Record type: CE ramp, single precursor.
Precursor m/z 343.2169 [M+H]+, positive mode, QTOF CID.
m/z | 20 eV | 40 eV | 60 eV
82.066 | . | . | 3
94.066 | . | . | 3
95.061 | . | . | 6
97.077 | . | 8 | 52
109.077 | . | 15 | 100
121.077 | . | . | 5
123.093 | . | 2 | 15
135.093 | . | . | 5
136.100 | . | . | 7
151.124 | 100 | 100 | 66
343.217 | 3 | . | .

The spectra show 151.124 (C9H15N2+) as the strongest signal at low energy, with 109.077 (C6H9N2+) taking its place at high energy.
Which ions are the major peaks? 151.124 C9H15N2+; 123.093 C7H11N2+; 109.077 C6H9N2+; 97.077 C5H9N2+
What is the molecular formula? C16H30N4O2S
Connectivity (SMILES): CN(C1CCN(Cc2cn(C)nc2C(C)(C)C)CC1)S(C)(=O)=O
